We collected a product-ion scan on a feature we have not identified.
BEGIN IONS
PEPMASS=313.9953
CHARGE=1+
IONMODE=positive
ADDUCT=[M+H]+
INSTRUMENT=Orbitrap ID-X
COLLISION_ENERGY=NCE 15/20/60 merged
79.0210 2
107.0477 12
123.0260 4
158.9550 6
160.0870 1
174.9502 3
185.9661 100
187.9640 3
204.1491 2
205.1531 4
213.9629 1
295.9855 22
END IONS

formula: C11H12BrN3OS
smiles: OC(CCNc1ncc(Br)cn1)c1ccsc1
